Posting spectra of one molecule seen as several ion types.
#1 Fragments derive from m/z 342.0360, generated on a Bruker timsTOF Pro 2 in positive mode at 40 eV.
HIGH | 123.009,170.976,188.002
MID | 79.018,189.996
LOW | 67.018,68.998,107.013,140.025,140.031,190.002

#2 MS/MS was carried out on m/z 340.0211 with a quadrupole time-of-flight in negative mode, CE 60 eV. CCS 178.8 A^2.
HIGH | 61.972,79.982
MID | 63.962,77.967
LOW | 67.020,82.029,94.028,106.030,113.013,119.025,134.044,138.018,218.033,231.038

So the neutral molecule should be 341.0287 from 342.0360 as [M+H]+; 341.0284 from 340.0211 as [M-H]-.
- Provide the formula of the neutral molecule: C13H9F2N3O4S
- Identify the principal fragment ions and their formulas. from the [M+H]+ precursor, 79.018 C5H3O+
- Output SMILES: O=S(N)(=O)c1cc(-c2nc(-c3ccc(F)c(F)c3)no2)oc1C
- Compound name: 5-[3-(3,4-difluorophenyl)-1,2,4-oxadiazol-5-yl]-2-methylfuran-3-sulfonamide
